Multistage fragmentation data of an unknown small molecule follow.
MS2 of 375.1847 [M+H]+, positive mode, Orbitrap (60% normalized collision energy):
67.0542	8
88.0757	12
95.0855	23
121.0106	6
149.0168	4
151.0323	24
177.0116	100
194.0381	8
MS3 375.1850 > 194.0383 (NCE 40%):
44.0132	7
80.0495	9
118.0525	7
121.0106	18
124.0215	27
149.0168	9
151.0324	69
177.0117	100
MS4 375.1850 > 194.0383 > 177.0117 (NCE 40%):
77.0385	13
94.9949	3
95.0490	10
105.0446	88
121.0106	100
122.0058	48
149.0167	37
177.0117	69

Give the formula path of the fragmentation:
C19H27N4O2S+ -(C11H19NO)-> C8H8N3OS+ -(H3N)-> C8H5N2OS+
{"formula": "C19H26N4O2S", "smiles": "C1CN(C2(C(C)NC(=O)c3ccc(-c4ccn[nH]4)s3)CCCC2)CCO1"}
